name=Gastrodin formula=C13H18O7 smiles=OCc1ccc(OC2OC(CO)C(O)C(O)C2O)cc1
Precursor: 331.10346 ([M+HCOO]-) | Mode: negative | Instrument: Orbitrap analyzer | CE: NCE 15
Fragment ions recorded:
+++ > 30 %: 44.99780 [CHO2-]
++ 5–30 %: 123.04477 [C7H7O2-],285.09650 [C13H17O7-],331.10233
+ ≤ 5 %: 161.04515 [C6H9O5-]
